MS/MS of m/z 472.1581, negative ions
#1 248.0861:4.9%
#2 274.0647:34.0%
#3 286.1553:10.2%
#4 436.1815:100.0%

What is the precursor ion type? [M+Cl]-. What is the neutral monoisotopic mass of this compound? 437.1885. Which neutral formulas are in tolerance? C12H32N5O10P (0.0 ppm), C23H27N5O2S (+0.3 ppm), C16H32F4N3O2PS (-0.5 ppm), C23H24F5N3 (-0.8 ppm); 75 CHNOPSFCl formulas within 5 ppm. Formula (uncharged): C23H27N5O2S. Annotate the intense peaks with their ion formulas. 436.1815 C23H26N5O2S-; 286.1553 C16H20N3O2-; 248.0861 C12H14N3OS-. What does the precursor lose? ClH (hydrogen chloride) to 436.1815. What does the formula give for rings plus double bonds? 13. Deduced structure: CCCC(NC(=O)c1cnc2snc(C)c2c1)C(=O)Nc1cccc(N2CCCC2)c1. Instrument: Orbitrap ID-X. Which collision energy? NCE 30%.
